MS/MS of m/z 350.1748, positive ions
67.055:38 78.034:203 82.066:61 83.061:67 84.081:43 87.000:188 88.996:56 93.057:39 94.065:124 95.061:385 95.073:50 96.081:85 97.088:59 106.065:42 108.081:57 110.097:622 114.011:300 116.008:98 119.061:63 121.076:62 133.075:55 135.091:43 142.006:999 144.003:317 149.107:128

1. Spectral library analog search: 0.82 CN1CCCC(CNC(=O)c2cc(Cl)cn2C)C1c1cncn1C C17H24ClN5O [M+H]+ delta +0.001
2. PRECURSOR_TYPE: [M+H]+
3. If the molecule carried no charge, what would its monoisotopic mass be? 349.1669
4. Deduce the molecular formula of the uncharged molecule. C17H24ClN5O
5. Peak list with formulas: 149.107 C9H13N2+, 142.006 C6H5ClNO+, 114.011 C5H5ClN+, 110.097 C7H12N+, 96.081 C6H10N+, 95.061 C5H7N2+, 94.065 C6H8N+, 78.034 C5H4N+
6. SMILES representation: CN1CCCC(CNC(=O)c2cc(Cl)cn2C)C1c1ccnn1C
7. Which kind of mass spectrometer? Bruker timsTOF Pro 2
8. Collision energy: 60 eV
9. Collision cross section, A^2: 187.0
